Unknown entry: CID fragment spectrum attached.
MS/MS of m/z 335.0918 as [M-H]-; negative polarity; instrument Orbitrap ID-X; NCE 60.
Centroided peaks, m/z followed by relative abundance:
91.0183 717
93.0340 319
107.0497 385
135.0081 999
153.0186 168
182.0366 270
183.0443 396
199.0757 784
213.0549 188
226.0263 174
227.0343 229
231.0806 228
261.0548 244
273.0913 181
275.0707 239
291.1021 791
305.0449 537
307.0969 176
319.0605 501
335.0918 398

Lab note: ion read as [M-H]-, so M = 335.0918 + 1.0073 = 336.0991 Da.
5 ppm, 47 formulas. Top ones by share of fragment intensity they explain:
C10H14F2N6O5 -0.9 ppm, 100%
C18H18F2O2S -1.4 ppm, 95%
C20H16O5 -2.1 ppm, 100%
C11H18FN4O5P -2.4 ppm, 100%
C13H16N6O3S -4.1 ppm, 98%
Candidate C20H16O5 preferred (-2.1 ppm, RDBE 13); candidates such as C10H14F2N6O5 achieve the same coverage only with more heteroatom kinds.
Fragment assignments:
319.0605 C19H11O5-, loss of CH4
305.0449 C18H9O5-, loss of C2H6
291.1021 C19H15O3-, loss of CO2
261.0548 C17H9O3-, loss of C3H6O2
107.0497 C7H7O-, loss of C13H8O4
93.0340 C6H5O-, loss of C14H10O4
91.0183 C6H3O-, loss of C14H12O4
Cleaved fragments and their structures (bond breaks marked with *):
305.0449 *C1(*)C=Cc2c(ccc(-c3coc4cc(O)ccc4c3=O)c2O)O1
Identity: Glabrone, C20H16O5, structure CC1(C)C=Cc2c(ccc(-c3coc4cc(O)ccc4c3=O)c2O)O1.
NP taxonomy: Shikimates and Phenylpropanoids / Isoflavonoids / Isoflavones
Which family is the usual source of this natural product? Fabaceae
